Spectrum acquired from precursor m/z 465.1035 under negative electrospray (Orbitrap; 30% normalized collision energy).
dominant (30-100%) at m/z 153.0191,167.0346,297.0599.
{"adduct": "[M-H]-", "neutral_mass": "466.1111", "formula": "C21H22O12", "rdbe": "11", "class": "Hydrolyzable tannins", "smiles": "COc1cc(C(=O)O)ccc1OC1OC(COC(=O)c2ccc(O)c(O)c2)C(O)C(O)C1O"}
